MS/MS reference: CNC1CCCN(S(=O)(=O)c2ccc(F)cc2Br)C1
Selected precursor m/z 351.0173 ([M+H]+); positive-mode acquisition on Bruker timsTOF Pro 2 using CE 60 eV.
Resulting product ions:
74.0153:26 / 94.0215:252 / 112.0321:28 / 152.9331:21 / 160.9403:195 /
172.9401:999 / 188.9355:191 / 200.9467:253 / 236.9025:42
Collision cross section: 164.4
